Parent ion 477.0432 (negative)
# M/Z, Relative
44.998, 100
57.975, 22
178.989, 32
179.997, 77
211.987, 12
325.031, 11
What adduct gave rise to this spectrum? [M+HCOO]-. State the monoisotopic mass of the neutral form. 432.0446. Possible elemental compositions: C14H14ClF5N4O2S (+0.9 ppm), C12H13F4N4O7P (-1.9 ppm), C12H13FN8O5S2 (+3.6 ppm), C11H20F3O10PS (-3.9 ppm), C14H17ClF4N4OS2 (-4.3 ppm); 179 CHNOPSFCl formulas within 5 ppm. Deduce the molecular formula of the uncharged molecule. C14H14ClF5N4O2S. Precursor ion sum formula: C15H15ClF5N4O4S-. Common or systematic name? Padsevonil. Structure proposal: COCc1nn2c(CN3CC(CC(F)(F)Cl)CC3=O)c(C(F)(F)F)nc2s1. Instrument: Orbitrap ID-X. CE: NCE 60%.
